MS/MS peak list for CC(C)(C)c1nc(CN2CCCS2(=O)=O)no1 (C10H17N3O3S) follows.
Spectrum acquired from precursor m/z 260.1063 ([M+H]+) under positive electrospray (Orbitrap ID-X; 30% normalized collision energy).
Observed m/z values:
42.0337 3 C2H4N+
57.0696 7 C4H9+
70.0648 12 C4H8N+
134.0265 100 C4H8NO2S+
